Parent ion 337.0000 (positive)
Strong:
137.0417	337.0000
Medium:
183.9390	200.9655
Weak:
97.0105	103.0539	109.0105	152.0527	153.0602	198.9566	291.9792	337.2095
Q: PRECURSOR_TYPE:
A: [M+H]+
Q: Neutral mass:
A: 335.9932
Q: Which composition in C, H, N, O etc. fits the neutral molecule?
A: C14H13BrN2OS
Q: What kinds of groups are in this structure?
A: amide; pyridine; thiophene; aryl bromide
Q: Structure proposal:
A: O=C(NCC1(c2ccsc2)CC1)c1cncc(Br)c1
Q: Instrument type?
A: Orbitrap ID-X
Q: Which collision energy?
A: NCE 20
